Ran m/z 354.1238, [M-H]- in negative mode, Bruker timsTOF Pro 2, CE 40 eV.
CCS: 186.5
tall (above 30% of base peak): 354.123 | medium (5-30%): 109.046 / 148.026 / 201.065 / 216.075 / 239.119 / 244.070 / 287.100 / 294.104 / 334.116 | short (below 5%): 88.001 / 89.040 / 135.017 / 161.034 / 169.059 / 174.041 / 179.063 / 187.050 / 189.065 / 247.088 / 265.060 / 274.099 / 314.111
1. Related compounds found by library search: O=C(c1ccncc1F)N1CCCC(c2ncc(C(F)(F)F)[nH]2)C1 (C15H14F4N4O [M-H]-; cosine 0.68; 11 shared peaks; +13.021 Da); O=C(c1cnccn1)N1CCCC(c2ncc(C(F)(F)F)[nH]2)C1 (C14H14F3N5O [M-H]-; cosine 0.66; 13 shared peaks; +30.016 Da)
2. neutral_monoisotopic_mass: 355.1308
3. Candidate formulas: C17H17F4N3O (+0.8 ppm), C15H14FN9O (+1.5 ppm), C17H17N5O4 (+8.5 ppm); 72 CHNOPSFCl formulas within 10 ppm
4. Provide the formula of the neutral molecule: C17H17F4N3O
5. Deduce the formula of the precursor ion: C17H16F4N3O-
6. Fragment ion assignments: 334.116 C17H15F3N3O-, 314.111 C17H14F2N3O-, 294.104 C17H13FN3O-, 244.070 C10H9F3N3O-, 216.075 C9H9F3N3-, 161.034 C6H4F3N2-, 148.026 C5H3F3N2-, 109.046 C7H6F-
7. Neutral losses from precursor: FH (hydrogen fluoride) to 334.116
8. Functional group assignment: amide, benzene ring, piperidine, imidazole, trifluoromethyl, aryl fluoride
9. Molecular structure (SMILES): FC(F)(F)c1cnc(C2CCCN(C(=O)c3cc(C)ccc3F)C2)[nH]1
